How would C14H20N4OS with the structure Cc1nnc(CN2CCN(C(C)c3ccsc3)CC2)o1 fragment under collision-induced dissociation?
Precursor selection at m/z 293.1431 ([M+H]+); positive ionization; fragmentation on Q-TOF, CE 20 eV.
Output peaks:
Mz 77.0394 Int 2
Mz 99.0925 Int 88 (C5H11N2+)
Mz 111.0271 Int 100 (C6H7S+)
Mz 113.0232 Int 11
Mz 183.1250 Int 88 (C8H15N4O+)
Mz 209.1124 Int 8 (C11H17N2S+)
Mz 293.1404 Int 3
Ion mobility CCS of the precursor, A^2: 163.0
